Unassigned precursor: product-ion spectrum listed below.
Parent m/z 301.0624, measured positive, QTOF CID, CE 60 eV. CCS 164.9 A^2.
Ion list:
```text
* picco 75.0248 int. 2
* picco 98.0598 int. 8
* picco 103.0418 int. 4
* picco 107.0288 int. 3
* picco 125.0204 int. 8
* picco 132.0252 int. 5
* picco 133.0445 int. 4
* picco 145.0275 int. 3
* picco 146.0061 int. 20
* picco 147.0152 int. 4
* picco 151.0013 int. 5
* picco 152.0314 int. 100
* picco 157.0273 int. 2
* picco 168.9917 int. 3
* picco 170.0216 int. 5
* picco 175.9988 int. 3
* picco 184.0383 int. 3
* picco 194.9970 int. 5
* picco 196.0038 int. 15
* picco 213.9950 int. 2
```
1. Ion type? [M+H]+
2. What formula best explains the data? C13H11F3N2OS
3. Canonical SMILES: C=CCNC(=O)CSc1ccc(C#N)c(C(F)(F)F)c1
